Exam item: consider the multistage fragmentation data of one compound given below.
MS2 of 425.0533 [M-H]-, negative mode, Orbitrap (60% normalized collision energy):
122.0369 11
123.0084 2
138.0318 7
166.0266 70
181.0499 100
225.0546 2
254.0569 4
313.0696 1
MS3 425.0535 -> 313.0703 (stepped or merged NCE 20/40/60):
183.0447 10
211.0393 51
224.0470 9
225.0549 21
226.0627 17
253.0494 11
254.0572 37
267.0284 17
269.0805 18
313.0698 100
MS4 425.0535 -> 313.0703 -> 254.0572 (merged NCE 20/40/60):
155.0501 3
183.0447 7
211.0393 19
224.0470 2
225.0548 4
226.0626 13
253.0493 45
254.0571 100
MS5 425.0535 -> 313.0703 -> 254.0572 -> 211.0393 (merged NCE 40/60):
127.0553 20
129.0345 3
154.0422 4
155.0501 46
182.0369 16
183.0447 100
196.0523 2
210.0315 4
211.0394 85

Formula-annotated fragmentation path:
C18H17O10S- -(CH4O4S)-> C17H13O6-
1. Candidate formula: C18H18O10S
2. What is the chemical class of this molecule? Benzophenones
3. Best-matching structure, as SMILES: COC(=O)c1cc(OS(=O)(=O)O)cc(OC)c1C(=O)c1c(O)cc(C)cc1OC
